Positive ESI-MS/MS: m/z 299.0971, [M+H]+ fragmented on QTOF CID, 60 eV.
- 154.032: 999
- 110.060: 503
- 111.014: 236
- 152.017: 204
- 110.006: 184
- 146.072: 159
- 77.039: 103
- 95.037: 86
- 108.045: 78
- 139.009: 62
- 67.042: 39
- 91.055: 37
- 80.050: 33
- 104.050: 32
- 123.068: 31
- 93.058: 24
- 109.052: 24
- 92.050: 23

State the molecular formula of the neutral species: C15H14N4OS. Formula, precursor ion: C15H15N4OS+. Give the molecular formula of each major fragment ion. 154.032 C7H8NOS+, 152.017 C7H6NOS+, 111.014 C5H5NS+, 110.060 C6H8NO+, 110.006 C5H4NS+. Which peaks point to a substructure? 77.039 = phenyl. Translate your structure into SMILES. COc1ccnc(CSc2nncn2-c2ccccc2)c1.
